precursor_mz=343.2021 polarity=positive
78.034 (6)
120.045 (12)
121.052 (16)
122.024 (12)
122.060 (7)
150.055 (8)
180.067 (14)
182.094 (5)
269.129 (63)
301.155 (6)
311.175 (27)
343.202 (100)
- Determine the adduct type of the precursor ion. [M+H]+
- What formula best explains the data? C20H26N2O3
- Proposed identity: N-(2,5-dimethylphenyl)-1-(2-methoxyethyl)-6-oxo-N-(propan-2-yl)-1,6-dihydropyridine-3-carboxamide
- Connectivity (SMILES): COCCn1cc(C(=O)N(c2cc(C)ccc2C)C(C)C)ccc1=O
- MS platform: Bruker timsTOF Pro 2
- CE: 20/40/60 eV combined
- Collision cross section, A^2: 183.7
